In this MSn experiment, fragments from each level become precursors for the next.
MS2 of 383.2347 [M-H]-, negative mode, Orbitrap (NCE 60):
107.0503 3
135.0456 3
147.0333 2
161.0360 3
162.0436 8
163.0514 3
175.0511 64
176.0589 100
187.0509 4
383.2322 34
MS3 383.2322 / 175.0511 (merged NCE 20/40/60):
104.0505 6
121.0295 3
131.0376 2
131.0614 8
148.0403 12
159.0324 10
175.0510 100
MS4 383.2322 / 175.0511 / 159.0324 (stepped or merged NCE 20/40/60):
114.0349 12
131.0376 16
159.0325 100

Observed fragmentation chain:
C23H31N2O3-, minus C14H24O gives C9H7N2O2-, minus H2N gives C9H5NO2-
Q: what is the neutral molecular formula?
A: C23H32N2O3
Q: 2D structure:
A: CC1CCC2C(C)(C)C(O)CCC2(C)C12Cc1c(O)cc3c(c1O2)C(N)=NC3
